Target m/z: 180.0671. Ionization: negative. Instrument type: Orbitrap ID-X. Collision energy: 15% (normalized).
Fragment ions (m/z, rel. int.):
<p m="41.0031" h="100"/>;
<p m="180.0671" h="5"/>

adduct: [M-H]-
formula: C9H11NO3
smiles: C(=O)(O)c1cc(C2CCCC2)no1
